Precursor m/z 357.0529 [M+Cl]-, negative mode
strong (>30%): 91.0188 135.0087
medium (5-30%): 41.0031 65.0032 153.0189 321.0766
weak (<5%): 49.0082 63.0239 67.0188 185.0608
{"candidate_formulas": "C10H20ClFO8 (+1.3 ppm), C19H14O5 (-1.9 ppm), C11H19Cl2F3N2O (+2.6 ppm); 44 CHNOPSFCl formulas within 5 ppm", "formula": "C19H14O5", "fragments": "321.0766 C19H13O5-; 135.0087 C7H3O3-; 91.0188 C6H3O-", "rdbe": "13", "groups": "ester; ketone; phenol; benzene ring", "smiles": "O=C(COC(=O)c1ccc(O)cc1O)c1ccc2ccccc2c1", "instrument": "Orbitrap ID-X, MSn scans merged into one pseudo-MS2", "collision_energy": "merged NCE 15/20/40/60"}
